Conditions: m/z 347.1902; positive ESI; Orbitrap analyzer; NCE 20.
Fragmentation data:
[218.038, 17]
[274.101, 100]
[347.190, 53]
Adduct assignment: [M+H]+
So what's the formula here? C18H26N4OS
Which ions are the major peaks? 274.101 C14H16N3OS+; 218.038 C10H8N3OS+
Canonical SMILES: CCCCNc1nc(SCC(=O)NC(C)CC)nc2ccccc12
